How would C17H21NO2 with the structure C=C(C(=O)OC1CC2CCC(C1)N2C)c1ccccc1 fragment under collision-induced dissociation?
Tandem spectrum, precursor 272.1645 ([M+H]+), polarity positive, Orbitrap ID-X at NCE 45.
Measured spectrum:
m/z	intensity
272.1649	12
124.1119	100
103.0540	5
95.0853	3
95.0489	2
93.0697	55
91.0540	8
67.0540	5
